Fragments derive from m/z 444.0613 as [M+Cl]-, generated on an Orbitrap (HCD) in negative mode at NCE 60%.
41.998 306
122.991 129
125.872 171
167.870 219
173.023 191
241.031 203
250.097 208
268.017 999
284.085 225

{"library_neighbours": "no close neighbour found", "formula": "C21H19N3O2S2", "smiles": "n1cccc2c1Sc1cc(NC(=O)Cc3ccsc3)ccc1N(C(C)C)C2=O"}
